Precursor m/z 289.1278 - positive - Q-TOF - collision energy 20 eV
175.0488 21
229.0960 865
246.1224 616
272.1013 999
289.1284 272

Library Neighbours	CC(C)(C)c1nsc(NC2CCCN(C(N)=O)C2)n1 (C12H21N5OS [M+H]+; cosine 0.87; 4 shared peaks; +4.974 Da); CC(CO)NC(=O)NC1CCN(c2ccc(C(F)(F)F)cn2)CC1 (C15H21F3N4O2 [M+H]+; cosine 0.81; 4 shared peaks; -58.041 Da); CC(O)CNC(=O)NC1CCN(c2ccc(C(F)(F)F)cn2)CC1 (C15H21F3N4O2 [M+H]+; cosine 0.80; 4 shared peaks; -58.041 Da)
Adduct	[M+H]+
Formula	C12H15F3N4O
Fragments	272.1013 C12H13F3N3O+; 246.1224 C11H15F3N3+; 229.0960 C11H12F3N2+
Groups	urea; pyridine; piperidine; trifluoromethyl
Smiles	NC(=O)N1CCCC(Nc2ccc(C(F)(F)F)cn2)C1
